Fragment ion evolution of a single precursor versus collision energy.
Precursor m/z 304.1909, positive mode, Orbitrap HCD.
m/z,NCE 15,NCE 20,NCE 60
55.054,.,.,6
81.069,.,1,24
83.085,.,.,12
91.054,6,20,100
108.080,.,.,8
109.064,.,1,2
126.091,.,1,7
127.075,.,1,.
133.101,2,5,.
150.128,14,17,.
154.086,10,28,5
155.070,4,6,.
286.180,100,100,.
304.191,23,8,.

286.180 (C18H24NO2+) dominates at low energy and 91.054 (C7H7+) at high energy.
Ionization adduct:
[M+H]+
Assigned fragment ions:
286.180 C18H24NO2+; 154.086 C8H12NO2+; 150.128 C10H16N+; 91.054 C7H7+; 83.085 C6H11+; 81.069 C6H9+
Formula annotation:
C18H25NO3
Proposed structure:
CC(CCc1ccccc1)NC(=O)C1CCCCC1C(=O)O
